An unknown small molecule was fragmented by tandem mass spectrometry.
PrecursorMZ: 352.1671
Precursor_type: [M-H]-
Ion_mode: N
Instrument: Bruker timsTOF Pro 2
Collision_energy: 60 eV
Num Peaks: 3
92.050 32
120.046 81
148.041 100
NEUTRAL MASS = 353.1739
PRECURSOR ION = C20H22N3O3-
FRAGMENTS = 148.041 C8H6NO2-, 120.046 C7H6NO-, 92.050 C6H6N-
FORMULA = C20H23N3O3
RDBE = 11
GROUPS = amide; lactam; benzene ring; pyridine
SMILES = Cc1cc(OCc2cccnc2)ccc1NC(=O)C1CCCC(=O)N1C
